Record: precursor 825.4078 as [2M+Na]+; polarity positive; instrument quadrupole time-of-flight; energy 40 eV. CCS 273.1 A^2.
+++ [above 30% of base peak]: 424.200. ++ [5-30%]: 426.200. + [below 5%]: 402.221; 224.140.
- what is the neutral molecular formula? C17H31N5O4S
